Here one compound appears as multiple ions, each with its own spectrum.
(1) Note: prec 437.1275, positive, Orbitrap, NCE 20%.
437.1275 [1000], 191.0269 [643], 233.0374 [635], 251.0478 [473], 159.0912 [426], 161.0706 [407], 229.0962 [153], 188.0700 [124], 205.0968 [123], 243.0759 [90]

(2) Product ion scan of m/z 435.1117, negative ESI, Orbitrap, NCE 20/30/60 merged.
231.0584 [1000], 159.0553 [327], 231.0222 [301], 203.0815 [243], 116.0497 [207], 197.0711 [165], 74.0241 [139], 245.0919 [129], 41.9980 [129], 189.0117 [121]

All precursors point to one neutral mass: 436.1202 from 437.1275 as [M+H]+, 436.1190 from 435.1117 as [M-H]-.
FORMULA: C22H20N4O4S
FRAGMENTS: from the [M+H]+ precursor, 243.0759 C13H11N2O3+; 233.0374 C11H9N2O2S+; 205.0968 C11H13N2O2+; 191.0269 C9H7N2OS+; 159.0912 C10H11N2+
CLASS: Organic acids and derivatives / Carboxylic acids and derivatives
SMILES: O=C(CCSc1nc(=O)c2ccccc2[nH]1)NC(Cc1c[nH]c2ccccc12)C(=O)O
